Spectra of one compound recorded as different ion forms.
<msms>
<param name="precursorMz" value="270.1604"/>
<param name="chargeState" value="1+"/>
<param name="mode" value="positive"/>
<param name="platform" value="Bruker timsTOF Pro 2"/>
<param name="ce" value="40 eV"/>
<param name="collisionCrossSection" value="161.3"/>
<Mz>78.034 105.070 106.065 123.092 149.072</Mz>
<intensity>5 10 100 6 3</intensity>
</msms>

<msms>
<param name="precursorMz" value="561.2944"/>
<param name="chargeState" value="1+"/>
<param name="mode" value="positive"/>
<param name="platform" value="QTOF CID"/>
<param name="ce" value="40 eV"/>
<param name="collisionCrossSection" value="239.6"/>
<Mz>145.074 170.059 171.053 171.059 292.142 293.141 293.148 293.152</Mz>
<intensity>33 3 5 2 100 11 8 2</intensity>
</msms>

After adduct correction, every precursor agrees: 269.1531 from 270.1604 as [M+H]+; 269.1526 from 561.2944 as [2M+Na]+.
{"formula": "C16H19N3O", "fragments": "from the [2M+Na]+ precursor, 292.142 C16H19N3NaO+; 171.053 C8H8N2NaO+; 145.074 C7H10N2Na+", "smiles": "CC(NC(=O)NC(C)c1ccccn1)c1ccccc1"}
